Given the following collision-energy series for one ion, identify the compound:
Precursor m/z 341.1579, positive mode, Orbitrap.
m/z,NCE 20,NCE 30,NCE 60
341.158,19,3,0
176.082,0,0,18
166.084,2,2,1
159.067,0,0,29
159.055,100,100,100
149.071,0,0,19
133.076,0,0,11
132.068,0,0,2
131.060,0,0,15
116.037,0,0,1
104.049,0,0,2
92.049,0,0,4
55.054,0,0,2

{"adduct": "[M+H]+", "fragments": "176.082 C9H10N3O+, 159.055 C9H7N2O+, 133.076 C8H9N2+, 131.060 C8H7N2+", "formula": "C16H19F3N4O", "smiles": "N(C(=O)c1ccc2c(c1)ncn2C)C1CCN(CC(F)(F)F)CC1"}
